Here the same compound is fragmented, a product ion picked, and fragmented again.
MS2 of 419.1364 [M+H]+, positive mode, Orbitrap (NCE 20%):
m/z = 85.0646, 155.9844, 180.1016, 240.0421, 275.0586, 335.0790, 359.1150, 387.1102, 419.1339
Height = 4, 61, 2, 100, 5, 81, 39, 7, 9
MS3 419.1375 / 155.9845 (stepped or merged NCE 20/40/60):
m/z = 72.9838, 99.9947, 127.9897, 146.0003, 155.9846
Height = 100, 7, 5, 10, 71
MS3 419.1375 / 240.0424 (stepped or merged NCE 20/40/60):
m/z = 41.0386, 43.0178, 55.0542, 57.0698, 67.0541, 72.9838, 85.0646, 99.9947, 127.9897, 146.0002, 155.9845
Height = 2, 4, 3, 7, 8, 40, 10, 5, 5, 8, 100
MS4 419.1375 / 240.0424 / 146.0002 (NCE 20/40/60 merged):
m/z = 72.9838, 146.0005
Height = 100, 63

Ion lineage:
C21H24ClN2O5+, minus C15H21NO3 gives C6H3ClNO2+
C21H24ClN2O5+, minus C10H13NO2 gives C11H11ClNO3+
FORMULA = C21H23ClN2O5
SMILES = c1ccccc1CC(NC(=O)c1cnc(OC2CCOCC2)c(Cl)c1)C(=O)OC
